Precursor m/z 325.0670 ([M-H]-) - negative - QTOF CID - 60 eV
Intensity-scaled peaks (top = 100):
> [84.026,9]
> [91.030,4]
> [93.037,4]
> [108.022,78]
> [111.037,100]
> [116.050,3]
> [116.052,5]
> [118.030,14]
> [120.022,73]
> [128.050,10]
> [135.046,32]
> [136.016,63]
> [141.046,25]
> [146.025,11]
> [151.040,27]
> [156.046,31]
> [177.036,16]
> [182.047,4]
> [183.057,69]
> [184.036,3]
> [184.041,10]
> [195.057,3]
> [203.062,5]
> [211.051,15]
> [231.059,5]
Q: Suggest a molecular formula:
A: C14H15FN2O4S
Q: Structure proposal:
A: COc1cc(C)c(S(=O)(=O)Nc2ccc(F)cn2)cc1OC
